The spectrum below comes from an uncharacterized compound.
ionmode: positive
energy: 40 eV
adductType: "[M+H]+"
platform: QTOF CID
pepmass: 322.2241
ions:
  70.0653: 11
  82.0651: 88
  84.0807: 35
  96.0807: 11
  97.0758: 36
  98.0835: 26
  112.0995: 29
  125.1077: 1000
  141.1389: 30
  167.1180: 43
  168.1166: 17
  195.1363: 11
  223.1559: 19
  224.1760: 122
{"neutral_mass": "321.2165", "precursor_ion": "C16H28N5O2+", "fragments": "224.1760 C12H22N3O+, 167.1180 C9H15N2O+, 125.1077 C7H13N2+, 97.0758 C5H9N2+, 84.0807 C5H10N+, 82.0651 C5H8N+", "formula": "C16H27N5O2", "rdbe": "6", "groups": "amide; tertiary amine; piperazine", "smiles": "CCc1nnc(C(C)N2CCN(CCC(=O)NC3CC3)CC2)o1", "name": "N-cyclopropyl-3-{4-[1-(5-ethyl-1,3,4-oxadiazol-2-yl)ethyl]piperazin-1-yl}propanamide"}
